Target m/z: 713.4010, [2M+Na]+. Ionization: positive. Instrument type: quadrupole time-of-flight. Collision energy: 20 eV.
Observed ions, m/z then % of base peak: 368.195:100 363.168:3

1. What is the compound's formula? C19H27N3O3
2. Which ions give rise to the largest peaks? 368.195 C19H27N3NaO3+
